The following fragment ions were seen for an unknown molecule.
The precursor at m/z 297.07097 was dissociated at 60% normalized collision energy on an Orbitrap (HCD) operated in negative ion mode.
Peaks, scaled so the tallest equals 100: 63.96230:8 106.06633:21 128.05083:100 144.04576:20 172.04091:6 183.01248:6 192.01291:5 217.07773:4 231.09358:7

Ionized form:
[M-H]-
What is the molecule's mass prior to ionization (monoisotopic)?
298.0776
Elemental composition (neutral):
C16H14N2O2S
What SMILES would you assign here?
Cc1ccccc1NS(=O)(=O)c1cccc2ncccc12
